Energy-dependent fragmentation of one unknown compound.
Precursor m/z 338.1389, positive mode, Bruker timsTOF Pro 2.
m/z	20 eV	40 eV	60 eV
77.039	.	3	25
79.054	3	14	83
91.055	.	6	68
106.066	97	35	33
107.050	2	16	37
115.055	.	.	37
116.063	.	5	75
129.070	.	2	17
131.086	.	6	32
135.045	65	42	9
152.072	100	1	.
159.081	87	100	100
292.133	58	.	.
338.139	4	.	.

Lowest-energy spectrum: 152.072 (C8H10NO2+) on top. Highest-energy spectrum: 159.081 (C11H11O+) on top.
adduct: [M+H]+
fragments: 292.133 C19H18NO2+; 159.081 C11H11O+; 152.072 C8H10NO2+; 135.045 C8H7O2+; 131.086 C10H11+; 129.070 C10H9+; 116.063 C9H8+; 115.055 C9H7+
formula: C20H19NO4
smiles: c1(C)c(C)ccc2c(CC(=O)NC(C(=O)O)c3ccccc3)coc12
name: 2-[2-(6,7-dimethyl-1-benzofuran-3-yl)acetamido]-2-phenylacetic acid
